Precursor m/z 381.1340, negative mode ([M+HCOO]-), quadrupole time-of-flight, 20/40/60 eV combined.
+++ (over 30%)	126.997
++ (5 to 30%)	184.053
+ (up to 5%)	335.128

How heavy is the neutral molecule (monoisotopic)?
336.1353
Formulas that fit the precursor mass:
C16H21ClN4O2 (+1.5 ppm), C13H24F4O3S (-7.2 ppm), C19H17FN4O (-8.5 ppm); 62 CHNOPSFCl formulas within 10 ppm
Predicted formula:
C16H21ClN4O2
Major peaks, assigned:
184.053 C9H11ClNO-; 126.997 C6H4ClO-
Suggested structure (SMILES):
CC(Cn1ccnc1)NC(=O)NCC(C)Oc1ccccc1Cl
